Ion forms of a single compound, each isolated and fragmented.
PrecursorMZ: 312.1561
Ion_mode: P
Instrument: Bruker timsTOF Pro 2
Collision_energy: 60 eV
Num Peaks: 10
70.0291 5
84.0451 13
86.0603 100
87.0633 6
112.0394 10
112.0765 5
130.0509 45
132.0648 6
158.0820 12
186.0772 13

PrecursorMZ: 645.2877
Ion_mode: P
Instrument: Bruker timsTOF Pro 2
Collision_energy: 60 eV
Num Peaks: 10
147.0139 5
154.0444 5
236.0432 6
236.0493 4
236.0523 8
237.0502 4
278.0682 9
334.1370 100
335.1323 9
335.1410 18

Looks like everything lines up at 311.1488 from 312.1561 as [M+H]+, 311.1492 from 645.2877 as [2M+Na]+ neutral.
formula: C14H21N3O5
fragments: from the [2M+Na]+ precursor, 334.1370 C14H21N3NaO5+; 237.0502 C10H9N2O5+; 236.0432 C11H7N3NaO2+
smiles: CC(C)(C)c1noc(CCC(=O)N2CCOC(C(=O)O)C2)n1
